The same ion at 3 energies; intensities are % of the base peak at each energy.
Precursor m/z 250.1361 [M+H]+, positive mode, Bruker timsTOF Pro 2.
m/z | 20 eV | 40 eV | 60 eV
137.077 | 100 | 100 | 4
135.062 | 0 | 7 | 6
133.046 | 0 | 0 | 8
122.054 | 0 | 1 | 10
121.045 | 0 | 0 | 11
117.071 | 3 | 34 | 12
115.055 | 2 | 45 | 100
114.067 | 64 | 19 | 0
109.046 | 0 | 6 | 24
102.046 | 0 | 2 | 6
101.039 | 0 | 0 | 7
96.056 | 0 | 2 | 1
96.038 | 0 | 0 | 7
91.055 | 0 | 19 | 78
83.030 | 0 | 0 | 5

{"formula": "C13H16FN3O", "smiles": "Cc1cc(F)ccc1C(C)n1cc(CCO)nn1", "name": "2-{1-[(1S)-1-(4-fluoro-2-methylphenyl)ethyl]-1H-1,2,3-triazol-4-yl}ethan-1-ol"}
